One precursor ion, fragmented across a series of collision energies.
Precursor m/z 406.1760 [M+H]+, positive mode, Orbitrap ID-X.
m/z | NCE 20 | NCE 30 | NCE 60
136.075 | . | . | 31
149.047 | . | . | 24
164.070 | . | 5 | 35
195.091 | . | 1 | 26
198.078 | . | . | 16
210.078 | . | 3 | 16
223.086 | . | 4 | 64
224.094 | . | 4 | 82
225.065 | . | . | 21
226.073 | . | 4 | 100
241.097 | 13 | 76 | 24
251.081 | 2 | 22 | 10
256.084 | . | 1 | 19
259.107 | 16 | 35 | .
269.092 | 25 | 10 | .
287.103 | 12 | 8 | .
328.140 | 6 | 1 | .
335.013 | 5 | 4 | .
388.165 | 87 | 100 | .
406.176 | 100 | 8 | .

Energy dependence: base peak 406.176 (C23H24N3O4+) at low CE -> 226.073 (C13H10N2O2+) at high CE.
1. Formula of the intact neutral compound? C23H23N3O4
2. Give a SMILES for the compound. COc1ccc(C)cc1NC(=O)c1ccc(C(=O)Nc2cc(C)ccc2OC)nc1
3. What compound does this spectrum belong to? N,N'-bis(2-methoxy-5-methylphenyl)pyridine-2,5-dicarboxamide
